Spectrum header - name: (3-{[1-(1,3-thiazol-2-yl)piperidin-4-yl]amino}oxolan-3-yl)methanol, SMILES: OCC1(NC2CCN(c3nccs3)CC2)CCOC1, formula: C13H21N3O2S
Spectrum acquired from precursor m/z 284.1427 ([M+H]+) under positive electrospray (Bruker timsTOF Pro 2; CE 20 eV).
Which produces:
# Abundant, 30-100%
167.064 [C8H11N2S+], 284.143 [C13H22N3O2S+]
# Less abundant, 5-30%
113.017 [C4H5N2S+], 155.064 [C7H11N2S+]
Ion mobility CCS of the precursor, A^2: 161.0
